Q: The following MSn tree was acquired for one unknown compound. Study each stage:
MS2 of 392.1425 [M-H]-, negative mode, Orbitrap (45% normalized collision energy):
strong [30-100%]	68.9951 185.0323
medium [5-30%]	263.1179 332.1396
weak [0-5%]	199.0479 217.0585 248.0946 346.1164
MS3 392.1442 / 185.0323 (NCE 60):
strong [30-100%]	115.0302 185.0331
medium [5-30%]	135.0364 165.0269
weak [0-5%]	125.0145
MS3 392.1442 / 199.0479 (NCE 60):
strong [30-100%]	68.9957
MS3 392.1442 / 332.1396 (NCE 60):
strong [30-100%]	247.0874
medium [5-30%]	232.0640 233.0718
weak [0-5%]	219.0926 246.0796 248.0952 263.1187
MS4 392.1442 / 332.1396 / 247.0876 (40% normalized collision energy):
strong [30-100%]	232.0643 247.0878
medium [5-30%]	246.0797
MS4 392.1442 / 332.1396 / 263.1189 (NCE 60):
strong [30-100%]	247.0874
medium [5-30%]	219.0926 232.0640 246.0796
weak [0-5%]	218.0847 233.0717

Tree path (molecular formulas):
C22H22N3O2S-, minus C2H4S gives C20H18N3O2-, minus C4H7NO gives C16H11N2O-
C22H22N3O2S-, minus C2H4S gives C20H18N3O2-, minus C3H3NO gives C17H15N2O-
- Write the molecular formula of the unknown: C22H23N3O2S
- Name: N-(3-METHOXYPHENYL)-6-METHYL-2-(THIOMORPHOLINE-4-CARBONYL)QUINOLIN-4-AMINE
- Structure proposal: COc1cccc(Nc2cc(C(=O)N3CCSCC3)nc3ccc(C)cc23)c1
